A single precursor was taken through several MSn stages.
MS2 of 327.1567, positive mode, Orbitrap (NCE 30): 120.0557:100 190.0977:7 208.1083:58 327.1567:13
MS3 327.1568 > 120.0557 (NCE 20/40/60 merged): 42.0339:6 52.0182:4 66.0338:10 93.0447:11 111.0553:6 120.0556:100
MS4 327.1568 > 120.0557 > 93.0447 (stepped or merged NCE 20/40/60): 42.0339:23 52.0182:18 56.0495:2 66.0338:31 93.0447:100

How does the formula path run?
C16H19N6O2+ -(C10H13N3O2)-> C6H6N3+ -(CHN)-> C5H5N2+
What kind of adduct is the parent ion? [M+H]+
Deduce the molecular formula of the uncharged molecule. C16H18N6O2
Suggested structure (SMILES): Cn1nc(C2CCCOC2)cc1NC(=O)c1nccn2ccnc12
